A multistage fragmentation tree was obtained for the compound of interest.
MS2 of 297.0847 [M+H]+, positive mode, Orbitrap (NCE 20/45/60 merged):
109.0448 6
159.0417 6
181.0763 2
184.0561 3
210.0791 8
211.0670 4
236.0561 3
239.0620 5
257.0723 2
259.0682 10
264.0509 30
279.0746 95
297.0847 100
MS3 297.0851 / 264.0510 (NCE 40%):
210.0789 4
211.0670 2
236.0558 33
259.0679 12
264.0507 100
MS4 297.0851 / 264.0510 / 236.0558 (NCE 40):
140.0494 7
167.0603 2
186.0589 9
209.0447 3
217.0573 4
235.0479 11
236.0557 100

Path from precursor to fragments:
C14H12F3N2O2+, minus CH5O gives C13H7F3N2O+, minus CO gives C12H7F3N2+
MolecularFormula: C14H11F3N2O2. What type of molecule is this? Benzene and substituted derivatives / Trifluoromethylbenzenes. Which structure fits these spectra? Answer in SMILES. Cc1c(Nc2ncccc2C(=O)O)cccc1C(F)(F)F. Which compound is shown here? Flunixin.
